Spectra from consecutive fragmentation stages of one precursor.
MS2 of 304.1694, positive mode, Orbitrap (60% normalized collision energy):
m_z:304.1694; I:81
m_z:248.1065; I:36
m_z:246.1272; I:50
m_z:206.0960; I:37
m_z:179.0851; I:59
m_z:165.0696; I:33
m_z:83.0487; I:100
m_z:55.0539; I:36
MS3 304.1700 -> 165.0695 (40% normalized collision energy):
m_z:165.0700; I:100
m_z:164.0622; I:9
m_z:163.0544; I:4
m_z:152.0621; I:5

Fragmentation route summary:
C21H22NO+ -(C8H13NO)-> C13H9+
Adduct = [M+H]+
Formula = C21H21NO
Smiles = CC1(C)CC(=O)C=C(Nc2ccc3c(c2)Cc2ccccc2-3)C1
